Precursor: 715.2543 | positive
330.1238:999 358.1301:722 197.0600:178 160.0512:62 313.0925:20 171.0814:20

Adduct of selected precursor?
[2M+H]+
Which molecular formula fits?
C20H15N5O2
Library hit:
3-phenoxy-N-[3-(1H-1,2,3,4-tetrazol-5-yl)phenyl]benzamide
Compound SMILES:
O=C(Nc1cccc(-c2nnn[nH]2)c1)c1cccc(Oc2ccccc2)c1
MS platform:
Bruker timsTOF Pro 2
Which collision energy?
40 eV
Collision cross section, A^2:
261.9
